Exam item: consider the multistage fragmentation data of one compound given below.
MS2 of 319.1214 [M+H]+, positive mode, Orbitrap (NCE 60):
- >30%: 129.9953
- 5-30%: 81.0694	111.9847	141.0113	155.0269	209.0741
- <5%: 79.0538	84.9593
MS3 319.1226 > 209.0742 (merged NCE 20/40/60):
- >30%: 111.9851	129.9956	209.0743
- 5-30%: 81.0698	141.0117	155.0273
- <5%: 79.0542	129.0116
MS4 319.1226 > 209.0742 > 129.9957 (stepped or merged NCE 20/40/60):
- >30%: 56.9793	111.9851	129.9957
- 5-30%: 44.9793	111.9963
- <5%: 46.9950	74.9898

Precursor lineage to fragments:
C15H19N4O2S+ -(C5H6N2O)-> C10H13N2OS+
formula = C15H18N4O2S
smiles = Cc1cnc(OCC2CCCN(C(=O)c3cscn3)C2)nc1
